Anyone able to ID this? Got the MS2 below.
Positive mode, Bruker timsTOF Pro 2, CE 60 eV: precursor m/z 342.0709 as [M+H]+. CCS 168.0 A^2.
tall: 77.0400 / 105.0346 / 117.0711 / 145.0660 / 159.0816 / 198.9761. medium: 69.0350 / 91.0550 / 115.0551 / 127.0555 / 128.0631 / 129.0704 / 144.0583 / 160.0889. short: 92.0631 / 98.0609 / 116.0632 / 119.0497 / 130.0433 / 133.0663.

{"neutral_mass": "341.0627", "precursor_ion": "C15H21BrNO3+", "fragments": "198.9761 C8H8BrO+, 145.0660 C10H9O+, 117.0711 C9H9+, 105.0346 C7H5O+, 77.0400 C6H5+", "diagnostic_ions": "91.0550 = benzyl/tropylium, 77.0400 = phenyl", "formula": "C15H20BrNO3", "rdbe": "6", "groups": "amide; alcohol; methoxy; benzene ring; aryl bromide", "smiles": "COc1ccc(CC(CO)CNC(=O)C2CC2)cc1Br"}
